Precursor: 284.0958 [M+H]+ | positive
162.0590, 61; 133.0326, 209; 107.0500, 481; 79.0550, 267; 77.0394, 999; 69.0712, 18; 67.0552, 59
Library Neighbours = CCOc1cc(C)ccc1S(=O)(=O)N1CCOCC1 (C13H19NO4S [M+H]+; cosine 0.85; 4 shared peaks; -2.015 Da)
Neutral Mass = 283.0878
Formula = C13H17NO4S
Precursor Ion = C13H18NO4S+
Name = N-(1,1-dioxo-1lambda6-thian-4-yl)-2-phenoxyacetamide
Smiles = O=C(COc1ccccc1)NC1CCS(=O)(=O)CC1
Instrument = Bruker timsTOF Pro 2
Collision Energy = 40 eV
Ccs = 169.1
